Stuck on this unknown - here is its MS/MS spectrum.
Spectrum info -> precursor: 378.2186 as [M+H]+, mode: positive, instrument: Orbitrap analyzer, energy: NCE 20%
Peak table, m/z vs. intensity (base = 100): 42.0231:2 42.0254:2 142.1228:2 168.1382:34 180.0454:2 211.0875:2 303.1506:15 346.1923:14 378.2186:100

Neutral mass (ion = [M+H]+): 378.2186 - 1.0073 = 377.2113 Da.
Taking C20H28FN3O3 from the 24 candidates at 5 ppm (-0.4 ppm error, RDBE 8).
Fragments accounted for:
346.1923 C19H25FN3O2+, loss of methanol (CH4O)
303.1506 C17H20FN2O2+, loss of C3H9NO
168.1382 C10H18NO+, loss of C10H11FN2O2
Fragmentation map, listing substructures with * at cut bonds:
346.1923 *CCN1C2CCC1CC(N(C)C(=O)c1ccc(NC(C)=O)c(F)c1)C2
168.1382 *C1CC2CCC(C1)N2CCOC
The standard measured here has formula C20H28FN3O3 and structure COCCN1C2CCC1CC(N(C)C(=O)c1ccc(NC(C)=O)c(F)c1)C2.
